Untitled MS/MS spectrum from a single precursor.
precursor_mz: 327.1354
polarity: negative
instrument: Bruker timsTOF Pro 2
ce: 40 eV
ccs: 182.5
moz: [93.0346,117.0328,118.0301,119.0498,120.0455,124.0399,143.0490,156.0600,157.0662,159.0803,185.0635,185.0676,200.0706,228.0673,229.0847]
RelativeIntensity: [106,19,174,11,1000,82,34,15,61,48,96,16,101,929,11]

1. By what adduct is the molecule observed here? [M-H]-
2. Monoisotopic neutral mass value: 328.1423
3. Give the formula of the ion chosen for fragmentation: C18H19N2O4-
4. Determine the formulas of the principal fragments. 228.0673 C13H10NO3-; 200.0706 C12H10NO2-; 159.0803 C11H11O-; 157.0662 C11H9O-; 124.0399 C6H6NO2-; 120.0455 C7H6NO-; 118.0301 C7H4NO-; 93.0346 C6H5O-
5. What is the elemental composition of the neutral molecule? C18H20N2O4
6. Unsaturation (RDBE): 10
7. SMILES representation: CC1(C)CC(NC(=O)c2ccoc2CC(N)=O)c2ccccc2O1
